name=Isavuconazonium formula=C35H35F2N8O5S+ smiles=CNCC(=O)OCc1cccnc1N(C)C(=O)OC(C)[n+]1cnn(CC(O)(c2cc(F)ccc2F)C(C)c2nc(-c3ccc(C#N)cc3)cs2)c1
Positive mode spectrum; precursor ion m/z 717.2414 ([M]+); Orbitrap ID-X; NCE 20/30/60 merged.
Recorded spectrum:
5-30%: 110.0601,236.1029. 30-100%: 121.0759,165.0659.
